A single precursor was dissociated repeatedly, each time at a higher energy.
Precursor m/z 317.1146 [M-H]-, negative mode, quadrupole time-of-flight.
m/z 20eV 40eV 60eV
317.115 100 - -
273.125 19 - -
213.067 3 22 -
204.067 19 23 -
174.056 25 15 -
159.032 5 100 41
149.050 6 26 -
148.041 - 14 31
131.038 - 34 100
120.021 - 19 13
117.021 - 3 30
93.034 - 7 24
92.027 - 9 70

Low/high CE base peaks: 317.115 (C16H17N2O5-) / 131.038 (C8H5NO-).
1. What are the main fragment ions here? 273.125 C15H17N2O3-, 213.067 C12H9N2O2-, 174.056 C10H8NO2-, 159.032 C9H5NO2-, 149.050 C8H7NO2-, 148.041 C8H6NO2-, 131.038 C8H5NO-, 93.034 C6H5O-
2. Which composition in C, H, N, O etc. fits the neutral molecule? C16H18N2O5
3. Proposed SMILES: COc1ccc(-c2cnc(CN3CCOCC3C(=O)O)o2)cc1
